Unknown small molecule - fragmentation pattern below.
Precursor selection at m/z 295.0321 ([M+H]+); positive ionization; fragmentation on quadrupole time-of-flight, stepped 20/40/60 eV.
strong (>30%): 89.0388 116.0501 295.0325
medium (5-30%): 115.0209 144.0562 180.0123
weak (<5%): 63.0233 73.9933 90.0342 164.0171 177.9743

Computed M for [M+H]+: 295.0321 - 1.0073 = 294.0248
10 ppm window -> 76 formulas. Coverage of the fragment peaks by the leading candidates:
C11H10N4O2S2 +1.0 ppm, 100%
C8H6ClF3N6O +1.5 ppm, 100%
C7H6F3N6O2P +2.1 ppm, 100%
Rather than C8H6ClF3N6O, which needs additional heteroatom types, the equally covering C11H10N4O2S2 is selected (+1.0 ppm, RDBE 9).
With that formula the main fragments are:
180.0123 C8H6NO2S+, loss of C3H5N3S
116.0501 C8H6N+, loss of C3H5N3O2S2
115.0209 C5H7OS+, loss of C6H4N4OS
89.0388 C7H5+, loss of C4H6N4O2S2
Putative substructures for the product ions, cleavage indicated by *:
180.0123 *S(=O)(=O)c1ccc(CC#N)cc1
116.0501 *c1ccc(CC#N)cc1
89.0388 *Cc1ccc(*)cc1
Structure: Cc1nnc(NS(=O)(=O)c2ccc(CC#N)cc2)s1 (C11H10N4O2S2).
